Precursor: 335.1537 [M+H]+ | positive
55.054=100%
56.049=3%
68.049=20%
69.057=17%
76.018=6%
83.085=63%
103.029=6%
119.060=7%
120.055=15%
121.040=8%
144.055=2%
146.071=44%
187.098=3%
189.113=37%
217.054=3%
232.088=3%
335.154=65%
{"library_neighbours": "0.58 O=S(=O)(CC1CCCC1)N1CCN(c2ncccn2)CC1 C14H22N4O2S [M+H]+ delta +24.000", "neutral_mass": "334.1463", "formula": "C16H22N4O2S", "fragments": "189.113 C10H13N4+, 146.071 C8H8N3+, 83.085 C6H11+, 68.049 C4H6N+, 55.054 C4H7+", "smiles": "C1CN(S(=O)(=O)CC2CCCC2)CCN1c1cc(C#N)ccn1", "instrument": "Orbitrap ID-X, MSn scans merged into one pseudo-MS2", "collision_energy": "NCE 20/30/40/60 merged"}
